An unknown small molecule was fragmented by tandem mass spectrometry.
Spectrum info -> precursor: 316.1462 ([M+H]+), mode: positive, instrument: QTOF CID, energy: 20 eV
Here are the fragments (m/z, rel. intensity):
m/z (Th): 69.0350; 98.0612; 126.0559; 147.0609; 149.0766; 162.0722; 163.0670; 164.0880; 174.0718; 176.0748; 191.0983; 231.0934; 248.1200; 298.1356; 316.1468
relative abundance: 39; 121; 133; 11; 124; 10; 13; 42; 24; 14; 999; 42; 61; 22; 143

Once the [M+H]+ adduct is accounted for, M = 316.1462 - 1.0073 = 315.1389 Da.
How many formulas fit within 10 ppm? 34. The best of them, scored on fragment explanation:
C8H20F2N7O2P +1.6 ppm, 90%
C14H19F2N3O3 -1.7 ppm, 81%
C17H18FN3O2 +2.0 ppm, 90%
C15H23FNO3P -3.3 ppm, 85%
C10H15F2N9O +6.9 ppm, 82%
Candidate C17H18FN3O2 preferred (+2.0 ppm, RDBE 10); candidates such as C8H20F2N7O2P achieve the same coverage only with more heteroatom kinds.
Here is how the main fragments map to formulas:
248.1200 C13H15FN3O+, loss of C4H4O
231.0934 C13H12FN2O+, loss of C4H7NO
191.0983 C11H12FN2+, loss of C6H7NO2
149.0766 C10H10F+, loss of C7H9N3O2
98.0612 C5H8NO+, loss of C12H11FN2O
Fragment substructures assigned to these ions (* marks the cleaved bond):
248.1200 *NCc1nc(C2(c3cc(F)ccc3C)CC2)no1
231.0934 *Cc1nc(C2(c3cc(F)ccc3C)CC2)no1
149.0766 *C1(c2cc(F)ccc2C)CC1
98.0612 *CNC(=O)C1CC1
The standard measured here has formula C17H18FN3O2 and structure Cc1ccc(F)cc1C1(c2noc(CNC(=O)C3CC3)n2)CC1.
